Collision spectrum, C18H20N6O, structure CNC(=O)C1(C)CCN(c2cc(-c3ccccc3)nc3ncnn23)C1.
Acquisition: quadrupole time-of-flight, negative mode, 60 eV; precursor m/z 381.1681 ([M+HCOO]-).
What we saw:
mz,intensity,formula
83.036,63,
94.066,5,C6H8N-
102.035,4,
112.076,47,C6H10NO-
168.054,10,
168.059,17,
195.061,12,
195.068,63,C11H7N4-
209.084,16,C12H9N4-
210.078,71,C11H8N5-
222.078,100,C12H8N5-
224.093,9,C12H10N5-
